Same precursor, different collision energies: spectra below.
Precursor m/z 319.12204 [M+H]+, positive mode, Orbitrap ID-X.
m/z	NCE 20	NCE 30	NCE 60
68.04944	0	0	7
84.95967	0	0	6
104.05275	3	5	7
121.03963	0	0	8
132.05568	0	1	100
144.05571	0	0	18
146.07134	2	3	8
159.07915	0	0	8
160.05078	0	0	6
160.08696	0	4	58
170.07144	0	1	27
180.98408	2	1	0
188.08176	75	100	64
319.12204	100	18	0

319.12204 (C15H19N4O2S+) rules the low-energy spectrum, and 132.05568 (C7H6N3+) rules the high-energy one.
1. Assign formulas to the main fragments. 188.08176 C10H10N3O+, 170.07144 C10H8N3+, 160.08696 C9H10N3+, 144.05571 C8H6N3+, 132.05568 C7H6N3+
2. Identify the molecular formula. C15H18N4O2S
3. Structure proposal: N#Cc1cccc(N2CCOC(C(=O)N3CCSCC3)C2)n1
